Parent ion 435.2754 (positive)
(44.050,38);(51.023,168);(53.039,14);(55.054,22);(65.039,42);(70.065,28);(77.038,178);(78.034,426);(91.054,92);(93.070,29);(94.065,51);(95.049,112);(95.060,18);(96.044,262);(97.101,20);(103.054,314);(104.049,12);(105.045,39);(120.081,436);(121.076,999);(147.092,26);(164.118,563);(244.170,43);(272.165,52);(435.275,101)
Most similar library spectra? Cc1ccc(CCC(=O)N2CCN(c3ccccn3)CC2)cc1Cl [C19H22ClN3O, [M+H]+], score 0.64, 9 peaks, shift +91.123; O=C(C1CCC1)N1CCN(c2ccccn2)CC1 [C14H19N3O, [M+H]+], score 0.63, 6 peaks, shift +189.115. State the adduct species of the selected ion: [M+H]+. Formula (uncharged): C26H34N4O2. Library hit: 2-CYCLOHEXYL-N-{1-OXO-3-PHENYL-1-[4-(PYRIDIN-2-YL)PIPERAZIN-1-YL]PROPAN-2-YL}ACETAMIDE. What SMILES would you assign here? O=C(CC1CCCCC1)NC(Cc1ccccc1)C(=O)N1CCN(c2ccccn2)CC1. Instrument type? Orbitrap ID-X, MSn scans merged into one pseudo-MS2. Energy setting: merged NCE 20/30/40/60.
